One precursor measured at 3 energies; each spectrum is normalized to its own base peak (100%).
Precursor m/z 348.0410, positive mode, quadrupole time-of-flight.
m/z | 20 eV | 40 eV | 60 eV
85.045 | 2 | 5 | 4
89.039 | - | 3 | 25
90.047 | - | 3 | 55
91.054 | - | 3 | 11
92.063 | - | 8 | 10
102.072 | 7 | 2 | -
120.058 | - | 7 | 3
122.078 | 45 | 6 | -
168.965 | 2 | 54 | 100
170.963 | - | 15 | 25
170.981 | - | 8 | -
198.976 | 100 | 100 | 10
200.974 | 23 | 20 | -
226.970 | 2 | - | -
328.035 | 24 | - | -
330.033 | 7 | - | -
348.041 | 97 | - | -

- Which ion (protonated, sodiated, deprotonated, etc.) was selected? [M+H]+
- Write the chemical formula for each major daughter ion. 328.035 C14H16BrFNO2+; 122.078 C5H10F2N+; 91.054 C7H7+; 90.047 C7H6+; 89.039 C7H5+
- Write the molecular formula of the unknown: C14H16BrF2NO2
- Structure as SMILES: COc1ccc(Br)cc1CC(=O)NCC1CC(F)(F)C1
